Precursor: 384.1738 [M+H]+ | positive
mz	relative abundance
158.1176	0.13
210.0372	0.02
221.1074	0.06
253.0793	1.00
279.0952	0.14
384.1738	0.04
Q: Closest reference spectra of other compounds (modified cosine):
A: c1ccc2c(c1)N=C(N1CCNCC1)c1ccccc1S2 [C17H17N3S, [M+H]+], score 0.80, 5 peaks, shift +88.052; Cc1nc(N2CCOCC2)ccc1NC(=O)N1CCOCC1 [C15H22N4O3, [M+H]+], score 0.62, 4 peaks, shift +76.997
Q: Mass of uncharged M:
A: 383.1667
Q: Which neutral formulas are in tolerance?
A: C21H25N3O2S (-0.6 ppm), C12H27FN7O2PS (-0.9 ppm), C23H26ClNO2 (+3.4 ppm), C22H26NO3P (+3.9 ppm); 41 CHNOPSFCl formulas within 5 ppm
Q: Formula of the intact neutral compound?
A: C21H25N3O2S
Q: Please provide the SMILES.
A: OCCOCCN1CCN(C2=Nc3ccccc3Sc3ccccc32)CC1
Q: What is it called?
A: quetiapine
Q: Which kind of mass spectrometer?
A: Orbitrap ID-X
Q: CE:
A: 30% (normalized)
